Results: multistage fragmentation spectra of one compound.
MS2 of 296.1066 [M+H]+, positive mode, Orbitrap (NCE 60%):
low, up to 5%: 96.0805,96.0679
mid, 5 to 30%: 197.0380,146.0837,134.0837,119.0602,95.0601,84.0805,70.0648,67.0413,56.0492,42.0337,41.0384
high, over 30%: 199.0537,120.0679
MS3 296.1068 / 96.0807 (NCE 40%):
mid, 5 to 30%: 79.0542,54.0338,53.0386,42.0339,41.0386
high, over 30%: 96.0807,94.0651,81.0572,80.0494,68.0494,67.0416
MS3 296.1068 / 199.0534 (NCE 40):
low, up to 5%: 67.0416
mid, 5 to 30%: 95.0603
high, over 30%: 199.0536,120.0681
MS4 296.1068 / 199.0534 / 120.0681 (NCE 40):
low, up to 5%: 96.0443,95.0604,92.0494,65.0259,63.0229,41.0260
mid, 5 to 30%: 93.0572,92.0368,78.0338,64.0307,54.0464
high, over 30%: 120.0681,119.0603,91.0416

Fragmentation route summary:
C13H18N3O3S+, minus C7H8N2O3S gives C6H10N+
C13H18N3O3S+, minus C5H7NO gives C8H11N2O2S+, minus CH3O2S gives C7H8N2+
1. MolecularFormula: C13H17N3O3S
2. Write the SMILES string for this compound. CS(=O)(=O)c1ccc(N2CCN(C3CC3)C(=O)C2)nc1
